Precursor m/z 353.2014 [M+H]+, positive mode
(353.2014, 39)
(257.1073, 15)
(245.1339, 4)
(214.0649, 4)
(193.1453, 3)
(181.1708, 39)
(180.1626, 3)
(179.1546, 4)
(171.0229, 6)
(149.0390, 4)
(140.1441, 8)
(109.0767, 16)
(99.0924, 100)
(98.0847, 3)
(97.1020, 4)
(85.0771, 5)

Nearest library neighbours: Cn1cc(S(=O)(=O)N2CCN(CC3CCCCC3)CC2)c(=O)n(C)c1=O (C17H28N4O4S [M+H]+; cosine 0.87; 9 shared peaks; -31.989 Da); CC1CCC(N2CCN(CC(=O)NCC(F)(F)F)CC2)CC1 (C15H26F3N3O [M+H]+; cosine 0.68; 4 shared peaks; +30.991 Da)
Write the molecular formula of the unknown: C17H28N4O2S
Determine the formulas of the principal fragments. 257.1073 C10H17N4O2S+, 181.1708 C11H21N2+, 179.1546 C11H19N2+, 140.1441 C9H18N+, 109.0767 C6H9N2+, 99.0924 C5H11N2+, 97.1020 C7H13+, 85.0771 C4H9N2+
Q: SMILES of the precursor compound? O=S(=O)(c1cnc2n1CCC2)N1CCN(CC2CCCCC2)CC1
MS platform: Bruker timsTOF Pro 2
CE: 40 eV
Collision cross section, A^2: 184.6
